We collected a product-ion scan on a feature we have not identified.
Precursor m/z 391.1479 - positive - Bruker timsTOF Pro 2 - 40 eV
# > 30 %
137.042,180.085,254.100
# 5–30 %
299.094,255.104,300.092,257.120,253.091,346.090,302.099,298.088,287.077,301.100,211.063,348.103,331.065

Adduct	[M+H]+
Formula	C23H22N2O2S
Smiles	CCN1CC(=Cc2ccc(SC)cc2)c2nc3ccccc3c(C(=O)O)c2C1
Name	2-ethyl-4-{[4-(methylsulfanyl)phenyl]methylidene}-1H,2H,3H,4H-benzo[b]1,6-naphthyridine-10-carboxylic acid
